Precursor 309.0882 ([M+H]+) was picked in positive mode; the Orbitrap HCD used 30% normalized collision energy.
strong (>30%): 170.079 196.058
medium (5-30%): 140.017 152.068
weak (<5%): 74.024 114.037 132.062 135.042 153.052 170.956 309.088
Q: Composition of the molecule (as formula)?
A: C12H15F3N2O2S
Q: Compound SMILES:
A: Cc1cscc1NC(=O)N1CCC(O)(C(F)(F)F)CC1
